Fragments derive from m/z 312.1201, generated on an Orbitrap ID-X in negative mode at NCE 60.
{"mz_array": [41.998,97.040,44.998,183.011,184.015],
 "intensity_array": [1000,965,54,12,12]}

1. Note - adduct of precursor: [M+HCOO]-
2. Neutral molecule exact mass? 267.1219
3. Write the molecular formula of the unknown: C12H17N3O4
4. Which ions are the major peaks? 97.040 C4H5N2O-, 41.998 CNO-
5. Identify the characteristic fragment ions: 41.998 = cyanate
6. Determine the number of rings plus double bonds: 6
7. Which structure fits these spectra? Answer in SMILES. Cc1cc(NC(=O)NCC2CC3COCC3O2)on1
